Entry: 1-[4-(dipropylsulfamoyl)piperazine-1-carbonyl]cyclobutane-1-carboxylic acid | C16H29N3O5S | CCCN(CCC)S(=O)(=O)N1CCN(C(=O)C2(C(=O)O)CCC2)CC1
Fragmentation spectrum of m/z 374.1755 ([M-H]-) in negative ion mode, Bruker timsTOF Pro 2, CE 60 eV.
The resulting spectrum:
30-100%: 96.0446, 96.0477, 124.0762 | 5-30%: 97.0650, 161.0349, 164.0737, 176.0539 | 0-5%: 65.0447
Ion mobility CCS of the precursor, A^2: 206.8
